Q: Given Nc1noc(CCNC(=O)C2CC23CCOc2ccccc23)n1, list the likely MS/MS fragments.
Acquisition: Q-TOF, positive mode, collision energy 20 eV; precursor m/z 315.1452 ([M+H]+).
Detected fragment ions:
112.0512 / 4
129.0778 / 7
159.0807 / 7
187.0760 / 100
204.1028 / 5
315.1453 / 5
